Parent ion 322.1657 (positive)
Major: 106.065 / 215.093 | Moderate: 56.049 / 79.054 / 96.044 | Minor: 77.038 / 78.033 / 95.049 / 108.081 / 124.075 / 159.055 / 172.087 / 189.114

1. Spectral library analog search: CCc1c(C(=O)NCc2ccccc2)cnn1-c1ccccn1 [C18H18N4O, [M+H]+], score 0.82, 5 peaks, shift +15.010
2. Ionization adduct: [M+H]+
3. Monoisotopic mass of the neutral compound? 321.1590
4. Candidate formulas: C18H27NS2 (-0.2 ppm), C10H20F5N5O (-1.2 ppm), C18H19N5O (-1.7 ppm), C17H23NO5 (+2.5 ppm), C10H21ClFN9 (-2.6 ppm); 11 CHNOPSFCl formulas within 5 ppm
5. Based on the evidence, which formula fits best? C18H19N5O
6. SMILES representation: CCc1cccnc1C(=O)Nc1cccc(-c2nnc(C)n2C)c1
7. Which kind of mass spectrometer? Orbitrap ID-X
8. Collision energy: NCE 60%
